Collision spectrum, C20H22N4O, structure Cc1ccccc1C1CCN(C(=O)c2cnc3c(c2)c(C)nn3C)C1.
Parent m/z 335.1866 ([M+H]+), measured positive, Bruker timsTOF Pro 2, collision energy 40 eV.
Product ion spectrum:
105.071,3
145.102,4
146.072,13
148.087,5
160.113,3
174.067,100
176.082,31
335.187,3
